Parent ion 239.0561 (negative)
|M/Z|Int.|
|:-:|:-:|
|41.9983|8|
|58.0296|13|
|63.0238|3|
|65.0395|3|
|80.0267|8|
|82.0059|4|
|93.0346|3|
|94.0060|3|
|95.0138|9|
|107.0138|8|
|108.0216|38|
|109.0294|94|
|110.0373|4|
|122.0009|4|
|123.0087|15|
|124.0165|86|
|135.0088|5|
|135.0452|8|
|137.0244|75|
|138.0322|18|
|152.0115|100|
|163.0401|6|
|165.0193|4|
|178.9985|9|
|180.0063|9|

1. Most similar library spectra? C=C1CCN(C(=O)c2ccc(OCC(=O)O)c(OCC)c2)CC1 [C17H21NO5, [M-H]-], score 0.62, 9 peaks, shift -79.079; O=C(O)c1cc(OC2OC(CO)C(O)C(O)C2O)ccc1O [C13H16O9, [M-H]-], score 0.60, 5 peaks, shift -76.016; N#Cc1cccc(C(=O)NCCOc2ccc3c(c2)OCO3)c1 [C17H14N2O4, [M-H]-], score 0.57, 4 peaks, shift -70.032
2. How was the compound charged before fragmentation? [M-H]-
3. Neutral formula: C11H12O6
4. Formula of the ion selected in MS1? C11H11O6-
5. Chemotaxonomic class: Benzene and substituted derivatives / Benzoic acids and derivatives
6. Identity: 4,6-dihydroxy-3-(1-hydroxyethyl)-5-methoxy-3H-2-benzofuran-1-one
7. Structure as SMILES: COc1c(O)cc2c(c1O)C(C(C)O)OC2=O
8. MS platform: Orbitrap ID-X
9. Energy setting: NCE 60
